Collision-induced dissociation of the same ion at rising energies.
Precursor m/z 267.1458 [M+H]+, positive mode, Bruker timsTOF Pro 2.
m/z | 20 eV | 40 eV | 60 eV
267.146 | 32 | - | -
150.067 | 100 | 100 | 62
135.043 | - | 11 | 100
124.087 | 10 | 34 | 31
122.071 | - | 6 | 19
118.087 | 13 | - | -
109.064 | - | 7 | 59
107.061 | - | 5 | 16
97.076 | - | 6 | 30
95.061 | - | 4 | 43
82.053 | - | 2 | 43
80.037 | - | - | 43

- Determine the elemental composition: C12H18N4O3
- Molecular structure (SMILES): CCc1ncc(NC(=O)NC2(CO)CCOC2)cn1
